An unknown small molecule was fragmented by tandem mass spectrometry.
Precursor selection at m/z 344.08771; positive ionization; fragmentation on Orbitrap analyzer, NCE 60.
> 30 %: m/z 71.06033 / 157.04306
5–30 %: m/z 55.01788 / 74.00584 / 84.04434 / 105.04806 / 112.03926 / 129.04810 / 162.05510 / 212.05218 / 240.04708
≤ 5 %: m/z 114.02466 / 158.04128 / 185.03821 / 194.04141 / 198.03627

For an [M+H]+ ion, the uncharged species has mass 344.08771 - 1.0073 = 343.0804 Da.
Accurate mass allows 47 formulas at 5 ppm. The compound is C14H15F2N3O3S (+0.6 ppm, 8 rings plus double bonds).
With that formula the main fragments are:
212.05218 C10H8F2NO2+, loss of C4H8N2OS
157.04306 C6H9N2OS+, loss of C8H7F2NO2
129.04810 C5H9N2S+, loss of C9H7F2NO3
112.03926 C5H6NO2+, loss of C9H10F2N2OS
74.00584 C2H4NS+, loss of C12H12F2N2O3
71.06033 C3H7N2+, loss of C11H9F2NO3S
55.01788 C3H3O+, loss of C11H13F2N3O2S
Suggested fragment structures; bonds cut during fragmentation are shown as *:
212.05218 *C(*)CC(=O)Nc1ccc(OC(F)F)cc1
157.04306 *CC1SC(=NC)N(C)C1=O
74.00584 *SC(*)=NC
71.06033 *C(=NC)N(*)C
ID: O(c1ccc(NC(=O)CC2SC(=NC)N(C)C2=O)cc1)C(F)F  FORMULA: C14H15F2N3O3S
